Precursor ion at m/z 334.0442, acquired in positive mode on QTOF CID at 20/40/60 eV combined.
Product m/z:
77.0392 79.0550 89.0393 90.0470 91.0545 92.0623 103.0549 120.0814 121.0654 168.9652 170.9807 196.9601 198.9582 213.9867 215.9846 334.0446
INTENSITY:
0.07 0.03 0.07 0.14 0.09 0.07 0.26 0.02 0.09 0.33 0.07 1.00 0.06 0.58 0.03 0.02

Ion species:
[M+H]+
Base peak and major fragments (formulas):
213.9867 C8H9BrNO+, 196.9601 C8H6BrO+, 168.9652 C7H6Br+
Suggest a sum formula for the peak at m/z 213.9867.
C8H9BrNO+
What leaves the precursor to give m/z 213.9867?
C8H8O
Q: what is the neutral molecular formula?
C16H16BrNO2
Double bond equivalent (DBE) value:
9
Which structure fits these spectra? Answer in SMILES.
Cc1cccc(C(=O)NC(CO)c2ccccc2)c1Br
